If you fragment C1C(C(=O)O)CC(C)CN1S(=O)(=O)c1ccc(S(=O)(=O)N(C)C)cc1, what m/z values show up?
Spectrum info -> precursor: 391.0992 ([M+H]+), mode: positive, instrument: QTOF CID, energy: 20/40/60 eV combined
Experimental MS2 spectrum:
<peaks>
75.0232 = 6 "C6H3+"
77.0387 = 6 "C6H5+"
82.0653 = 6 "C5H8N+"
96.0814 = 7 "C6H10N+"
97.0891 = 5 "C6H11N+"
108.0813 = 6 "C7H10N+"
120.0813 = 5
136.0765 = 5
184.0436 = 32 "C8H10NO2S+"
212.0493 = 7
248.0048 = 8 "C8H10NO4S2+"
345.0939 = 100 "C14H21N2O4S2+"
347.0918 = 13
373.0883 = 13 "C15H21N2O5S2+"
391.1006 = 5 "C15H23N2O6S2+"
</peaks>
